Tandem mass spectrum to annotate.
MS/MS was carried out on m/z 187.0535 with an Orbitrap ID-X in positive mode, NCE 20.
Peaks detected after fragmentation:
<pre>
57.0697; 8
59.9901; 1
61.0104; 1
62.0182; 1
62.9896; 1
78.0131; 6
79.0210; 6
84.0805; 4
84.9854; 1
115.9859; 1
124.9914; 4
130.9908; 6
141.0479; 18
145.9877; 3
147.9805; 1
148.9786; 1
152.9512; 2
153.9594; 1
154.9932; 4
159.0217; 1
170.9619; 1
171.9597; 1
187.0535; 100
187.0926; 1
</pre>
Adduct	[M+H]+
Neutral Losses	CH2O2 (formic acid (or H2O + CO)) to 141.0479; C4H8 (butene) to 130.9908
Formula	C7H10N2O2S
Name	5-tert-Butyl-1,3,4-thiadiazole-2-carboxylic acid
Smiles	CC(C)(C)c1nnc(C(=O)O)s1
